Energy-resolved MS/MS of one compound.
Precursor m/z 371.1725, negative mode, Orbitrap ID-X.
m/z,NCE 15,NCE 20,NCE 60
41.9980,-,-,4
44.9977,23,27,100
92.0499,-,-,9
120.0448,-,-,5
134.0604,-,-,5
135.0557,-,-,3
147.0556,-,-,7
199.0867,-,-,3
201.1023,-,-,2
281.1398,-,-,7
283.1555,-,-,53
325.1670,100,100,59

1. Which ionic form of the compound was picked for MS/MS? [M+HCOO]-
2. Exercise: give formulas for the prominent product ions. 325.1670 C18H21N4O2-, 283.1555 C16H19N4O-
3. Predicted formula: C18H22N4O2
4. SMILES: CC(=O)Nc1ccc(C(=O)N2CCCC(c3cnn(C)c3)C2)cc1
